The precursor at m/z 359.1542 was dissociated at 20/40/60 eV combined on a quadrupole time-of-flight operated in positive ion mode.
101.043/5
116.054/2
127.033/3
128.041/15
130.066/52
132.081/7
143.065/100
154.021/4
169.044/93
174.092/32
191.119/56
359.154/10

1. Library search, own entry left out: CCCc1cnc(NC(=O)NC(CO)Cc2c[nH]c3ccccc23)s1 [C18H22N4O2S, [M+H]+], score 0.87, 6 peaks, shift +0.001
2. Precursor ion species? [M+H]+
3. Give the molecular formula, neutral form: C18H22N4O2S
4. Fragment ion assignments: 191.119 C11H15N2O+; 169.044 C7H9N2OS+; 143.065 C6H11N2S+
5. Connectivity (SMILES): CCc1nc(NC(=O)NC(CO)Cc2c[nH]c3ccccc23)sc1C
6. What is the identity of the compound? 3-(4-ethyl-5-methyl-1,3-thiazol-2-yl)-1-[1-hydroxy-3-(1H-indol-3-yl)propan-2-yl]urea
